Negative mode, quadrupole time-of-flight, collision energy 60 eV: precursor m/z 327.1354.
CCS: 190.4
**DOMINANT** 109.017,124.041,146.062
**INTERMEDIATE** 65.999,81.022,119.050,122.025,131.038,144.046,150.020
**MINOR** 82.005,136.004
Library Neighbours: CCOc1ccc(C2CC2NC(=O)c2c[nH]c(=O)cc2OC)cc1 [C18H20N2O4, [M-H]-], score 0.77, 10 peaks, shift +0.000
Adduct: [M-H]-
Candidate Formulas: C18H20N2O4 (+1.1 ppm), C11H25FN4O2S2 (+7.3 ppm), C13H26FO6P (-7.4 ppm); 52 CHNOPSFCl formulas within 10 ppm
Formula: C18H20N2O4
Fragments: 146.062 C9H8NO-, 124.041 C6H6NO2-, 109.017 C5H3NO2-
Groups: amide, methoxy, benzene ring, pyridine
Smiles: CCOc1ccc2c(c1)CCN(C(=O)c1c[nH]c(=O)cc1OC)C2
Name: 5-(6-ethoxy-1,2,3,4-tetrahydroisoquinoline-2-carbonyl)-4-methoxy-1,2-dihydropyridin-2-one
